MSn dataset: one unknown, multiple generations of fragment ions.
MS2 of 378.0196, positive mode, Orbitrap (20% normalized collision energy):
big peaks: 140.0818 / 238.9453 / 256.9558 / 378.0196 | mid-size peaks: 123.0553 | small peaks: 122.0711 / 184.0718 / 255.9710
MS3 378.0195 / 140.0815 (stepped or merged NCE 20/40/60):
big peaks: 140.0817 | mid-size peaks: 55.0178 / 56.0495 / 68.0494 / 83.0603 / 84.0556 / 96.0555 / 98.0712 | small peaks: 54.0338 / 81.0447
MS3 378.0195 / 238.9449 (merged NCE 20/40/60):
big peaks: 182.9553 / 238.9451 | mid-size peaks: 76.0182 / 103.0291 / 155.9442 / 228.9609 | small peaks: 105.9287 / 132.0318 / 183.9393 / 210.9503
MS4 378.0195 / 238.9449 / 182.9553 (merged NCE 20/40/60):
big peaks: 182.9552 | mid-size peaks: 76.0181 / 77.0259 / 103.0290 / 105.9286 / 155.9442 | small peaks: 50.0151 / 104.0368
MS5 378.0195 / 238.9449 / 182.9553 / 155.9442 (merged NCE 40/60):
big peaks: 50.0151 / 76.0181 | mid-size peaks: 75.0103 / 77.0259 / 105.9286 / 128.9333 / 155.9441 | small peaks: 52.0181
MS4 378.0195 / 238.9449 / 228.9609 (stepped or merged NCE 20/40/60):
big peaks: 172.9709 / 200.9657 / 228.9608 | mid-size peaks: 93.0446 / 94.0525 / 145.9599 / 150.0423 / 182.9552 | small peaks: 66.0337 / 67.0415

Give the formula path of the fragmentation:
C14H13BrN5O3+, minus C8H3BrN2O2 gives C6H10N3O+
Adduct	[M+H]+
Formula	C14H12BrN5O3
Name	6-bromo-4-[3-(6-oxopiperidin-3-yl)-1,2,4-oxadiazol-5-yl]-2,3-dihydro-1H-1,3-benzodiazol-2-one
Smiles	O=C1CCC(c2noc(-c3cc(Br)cc4[nH]c(=O)[nH]c34)n2)CN1
